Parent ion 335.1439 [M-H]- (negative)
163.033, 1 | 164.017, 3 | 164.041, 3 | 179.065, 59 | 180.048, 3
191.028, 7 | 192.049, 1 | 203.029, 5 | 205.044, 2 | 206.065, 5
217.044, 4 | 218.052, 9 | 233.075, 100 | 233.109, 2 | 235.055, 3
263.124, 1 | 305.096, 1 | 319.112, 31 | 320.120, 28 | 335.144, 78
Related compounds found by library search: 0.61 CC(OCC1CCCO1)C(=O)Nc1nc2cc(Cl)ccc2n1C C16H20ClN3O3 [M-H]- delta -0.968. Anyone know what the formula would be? C17H24N2O3S. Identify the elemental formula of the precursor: C17H23N2O3S-. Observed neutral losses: CH3 (a methyl radical) to 320.120. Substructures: amide; nitrile; thiophene. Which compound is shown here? N-(5-tert-butyl-2-cyanothiophen-3-yl)-2-[(oxolan-2-yl)methoxy]propanamide. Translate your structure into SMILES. CC(C)(C)c1cc(NC(=O)C(C)OCC2CCCO2)c(C#N)s1. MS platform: Bruker timsTOF Pro 2. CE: 40 eV. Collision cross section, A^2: 188.6.
